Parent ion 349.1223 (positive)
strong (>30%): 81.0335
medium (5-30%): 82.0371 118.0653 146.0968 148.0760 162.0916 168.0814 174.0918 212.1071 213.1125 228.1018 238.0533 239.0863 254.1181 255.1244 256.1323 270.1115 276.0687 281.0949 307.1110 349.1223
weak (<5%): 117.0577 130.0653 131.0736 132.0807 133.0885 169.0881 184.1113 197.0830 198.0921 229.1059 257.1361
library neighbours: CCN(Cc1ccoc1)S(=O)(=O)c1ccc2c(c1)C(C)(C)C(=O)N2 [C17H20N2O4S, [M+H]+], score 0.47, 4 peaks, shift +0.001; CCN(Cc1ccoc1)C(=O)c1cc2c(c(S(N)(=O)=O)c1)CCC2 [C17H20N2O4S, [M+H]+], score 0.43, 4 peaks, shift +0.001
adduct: [M+H]+
formula: C17H20N2O4S
groups: amide, sulfonamide, benzene ring, furan
smiles: CC(=O)N1c2ccc(S(=O)(=O)N(C)Cc3ccoc3)cc2CC1C
name: 1-acetyl-N-[(furan-3-yl)methyl]-N,2-dimethyl-2,3-dihydro-1H-indole-5-sulfonamide
instrument: Bruker timsTOF Pro 2
collision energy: stepped 20/40/60 eV
ccs: 182.3
